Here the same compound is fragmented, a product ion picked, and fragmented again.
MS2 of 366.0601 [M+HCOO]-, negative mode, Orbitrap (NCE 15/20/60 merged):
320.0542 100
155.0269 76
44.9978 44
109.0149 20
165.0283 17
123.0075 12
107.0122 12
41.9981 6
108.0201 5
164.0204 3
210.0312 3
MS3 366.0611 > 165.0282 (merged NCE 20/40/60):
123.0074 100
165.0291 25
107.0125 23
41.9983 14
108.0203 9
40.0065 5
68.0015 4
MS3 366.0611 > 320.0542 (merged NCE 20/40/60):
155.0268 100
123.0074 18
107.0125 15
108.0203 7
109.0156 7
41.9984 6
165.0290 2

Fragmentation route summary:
C14H13ClN5O5- -(C9H10ClO3)-> C5H3N5O2-
C14H13ClN5O5- -(CH2O2)-> C13H11ClN5O3-
Which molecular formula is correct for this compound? C13H12ClN5O3
2D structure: Cc1cc(OCc2nc(-c3nonc3N)no2)cc(C)c1Cl
